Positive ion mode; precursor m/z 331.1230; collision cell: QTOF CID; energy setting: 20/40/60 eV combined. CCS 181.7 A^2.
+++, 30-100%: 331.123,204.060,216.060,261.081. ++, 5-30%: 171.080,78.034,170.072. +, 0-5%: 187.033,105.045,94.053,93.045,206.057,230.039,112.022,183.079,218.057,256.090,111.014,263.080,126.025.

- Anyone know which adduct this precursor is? [M+H]+
- Predicted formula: C16H18N4O2S
- Structure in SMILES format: CCCC(=O)NCC(=O)Nc1ccnc(Sc2ccccn2)c1
- What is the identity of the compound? N-({[2-(pyridin-2-ylsulfanyl)pyridin-4-yl]carbamoyl}methyl)butanamide
